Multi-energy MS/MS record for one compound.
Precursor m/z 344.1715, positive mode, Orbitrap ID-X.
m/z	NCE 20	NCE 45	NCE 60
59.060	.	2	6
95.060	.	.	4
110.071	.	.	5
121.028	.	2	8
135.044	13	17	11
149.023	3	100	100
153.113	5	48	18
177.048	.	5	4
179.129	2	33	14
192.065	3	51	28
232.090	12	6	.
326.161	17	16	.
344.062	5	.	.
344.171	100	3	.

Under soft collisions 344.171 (C17H22N5O3+) leads; under hard collisions 149.023 (C8H5O3+) leads.
PRECURSOR_TYPE: [M+H]+
Which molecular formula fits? C17H21N5O3
Report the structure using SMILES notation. C(=O)(NCCNc1cc(NCC)nc(C)n1)c1ccc2c(c1)OCO2
